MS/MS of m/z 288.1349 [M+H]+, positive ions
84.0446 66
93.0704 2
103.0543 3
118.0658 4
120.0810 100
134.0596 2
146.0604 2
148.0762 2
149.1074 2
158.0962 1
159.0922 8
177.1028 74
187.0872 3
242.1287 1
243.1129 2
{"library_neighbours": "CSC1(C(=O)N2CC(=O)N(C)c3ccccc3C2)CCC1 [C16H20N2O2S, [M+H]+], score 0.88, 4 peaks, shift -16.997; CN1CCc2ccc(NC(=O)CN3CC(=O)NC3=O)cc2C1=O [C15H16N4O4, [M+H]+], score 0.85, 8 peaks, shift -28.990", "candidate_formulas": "C15H17N3O3 (+2.2 ppm), C9H19F2N3O5 (-5.8 ppm), C7H22ClN7OS (-6.6 ppm); 28 CHNOPSFCl formulas within 10 ppm", "formula": "C15H17N3O3", "fragments": "177.1028 C10H13N2O+, 159.0922 C10H11N2+, 120.0810 C8H10N+, 118.0658 C8H8N+, 84.0446 C4H6NO+", "smiles": "C1CC(C(=O)Nc2ccc3c(c2)C(=O)N(C)CC3)NC1=O", "instrument": "Bruker timsTOF Pro 2", "collision_energy": "40 eV", "ccs": "162.6"}
